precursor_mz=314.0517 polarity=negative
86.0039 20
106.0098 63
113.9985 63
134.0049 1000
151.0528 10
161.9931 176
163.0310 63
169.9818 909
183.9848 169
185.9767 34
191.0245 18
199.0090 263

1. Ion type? [M-H]-
2. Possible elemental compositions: C10H15F2NO6S (+0.5 ppm), C13H12ClF2N3O2 (+1.2 ppm), C8H15ClFN5O3S (+6.9 ppm), C10H10FN5O6 (-8.0 ppm), C11H11ClF5N3 (+8.9 ppm); 59 CHNOPSFCl formulas within 10 ppm
3. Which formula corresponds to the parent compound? C13H12ClF2N3O2
4. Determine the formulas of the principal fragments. 169.9818 C7H2ClFNO-; 161.9931 C6H3ClF2N-; 134.0049 C7HFNO-
5. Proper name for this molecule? N'-(4-chloro-2,6-difluorophenyl)-N-(1-cyanopropan-2-yl)-N-methylethanediamide
6. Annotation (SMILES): CC(CC#N)N(C)C(=O)C(=O)Nc1c(F)cc(Cl)cc1F
7. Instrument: Bruker timsTOF Pro 2
8. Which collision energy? 40 eV
9. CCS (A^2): 168.1
